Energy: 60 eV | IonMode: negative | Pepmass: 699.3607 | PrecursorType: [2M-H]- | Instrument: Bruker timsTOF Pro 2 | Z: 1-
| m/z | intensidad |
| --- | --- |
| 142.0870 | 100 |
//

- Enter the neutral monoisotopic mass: 350.1842
- Elemental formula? C18H26N2O5
- Give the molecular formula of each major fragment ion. 142.0870 C7H12NO2-
- Can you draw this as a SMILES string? COc1ccc(OC)c(CCNC(=O)N2CCC(C)C(C(=O)O)C2)c1
